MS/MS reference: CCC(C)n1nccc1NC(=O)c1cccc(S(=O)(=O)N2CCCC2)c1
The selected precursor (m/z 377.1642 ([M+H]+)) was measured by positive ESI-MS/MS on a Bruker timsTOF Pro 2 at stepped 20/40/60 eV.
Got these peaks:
#,peak_mz,Intensity,annotation
1,70.0653,18,C4H8N+
2,105.0338,17,C7H5O+
3,169.0639,9,
4,170.0716,17,C10H8N3+
5,186.0668,20,C10H8N3O+
6,303.0914,32,C14H15N4O2S+
7,321.1021,100,C14H17N4O3S+
8,377.1644,32,C18H25N4O3S+
